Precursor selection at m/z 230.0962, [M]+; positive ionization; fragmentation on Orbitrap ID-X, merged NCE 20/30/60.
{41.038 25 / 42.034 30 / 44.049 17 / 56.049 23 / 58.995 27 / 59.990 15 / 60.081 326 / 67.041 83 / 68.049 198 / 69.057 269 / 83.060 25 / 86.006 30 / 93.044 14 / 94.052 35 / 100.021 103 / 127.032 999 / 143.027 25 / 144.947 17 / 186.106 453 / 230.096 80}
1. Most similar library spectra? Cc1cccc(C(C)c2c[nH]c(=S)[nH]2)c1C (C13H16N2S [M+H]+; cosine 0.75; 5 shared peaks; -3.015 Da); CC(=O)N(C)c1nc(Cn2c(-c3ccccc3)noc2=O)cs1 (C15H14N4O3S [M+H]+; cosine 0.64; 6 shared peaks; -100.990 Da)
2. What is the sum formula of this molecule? C9H16N3O2S+
3. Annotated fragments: 186.106 C8H16N3S+; 127.032 C5H7N2S+; 69.057 C4H7N+; 68.049 C4H6N+; 60.081 C3H10N+
4. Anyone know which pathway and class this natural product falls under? Alkaloids / Histidine alkaloids
5. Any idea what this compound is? trimethyl-[(2S)-1-oxidanyl-1-oxidanylidene-3-(2-sulfanylidene-1,3-dihydroimidazol-4-yl)propan-2-yl]azanium
6. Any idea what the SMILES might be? C(c1c[nH]c(=S)[nH]1)C(C(=O)O)[N+](C)(C)C
7. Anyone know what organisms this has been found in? Caenorhabditis elegans
